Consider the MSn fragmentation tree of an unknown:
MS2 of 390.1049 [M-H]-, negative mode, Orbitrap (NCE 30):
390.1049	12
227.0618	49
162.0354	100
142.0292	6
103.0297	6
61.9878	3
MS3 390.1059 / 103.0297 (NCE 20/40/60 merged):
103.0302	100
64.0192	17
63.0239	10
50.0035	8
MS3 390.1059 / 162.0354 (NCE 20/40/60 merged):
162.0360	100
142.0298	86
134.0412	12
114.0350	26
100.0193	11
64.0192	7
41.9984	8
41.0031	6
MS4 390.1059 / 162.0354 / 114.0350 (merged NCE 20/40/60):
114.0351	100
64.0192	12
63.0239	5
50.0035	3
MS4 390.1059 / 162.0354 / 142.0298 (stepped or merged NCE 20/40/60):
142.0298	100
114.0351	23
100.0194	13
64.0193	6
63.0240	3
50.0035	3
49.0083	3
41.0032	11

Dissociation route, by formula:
C22H14F2N3O2-, minus C16H11F2NO2 gives C6H3N2-
C22H14F2N3O2-, minus C10H10F2N2O2 gives C12H4N-, minus C4 gives C8H4N-
Q: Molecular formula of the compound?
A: C22H15F2N3O2
Q: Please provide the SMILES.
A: O=C(NC(c1cccc(F)c1)c1ccccn1)c1cc(=O)[nH]c2ccc(F)cc12
